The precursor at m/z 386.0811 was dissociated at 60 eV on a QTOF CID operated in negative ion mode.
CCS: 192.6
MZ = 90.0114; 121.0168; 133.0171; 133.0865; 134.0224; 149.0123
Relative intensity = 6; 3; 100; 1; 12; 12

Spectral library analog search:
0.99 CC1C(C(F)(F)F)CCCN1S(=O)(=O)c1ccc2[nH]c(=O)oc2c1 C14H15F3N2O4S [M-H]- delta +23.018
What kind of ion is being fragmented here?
[M-H]-
What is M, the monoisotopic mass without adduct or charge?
387.0889
Which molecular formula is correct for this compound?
C18H17N3O5S
Interpreted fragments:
133.0171 C7H3NO2-
Detected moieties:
aniline nitrogen, sulfonamide, benzene ring
Any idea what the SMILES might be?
O=S(=O)(Nc1ccc2oc(C(C)(C)C)nc2c1)c1ccc2[nH]c(=O)oc2c1
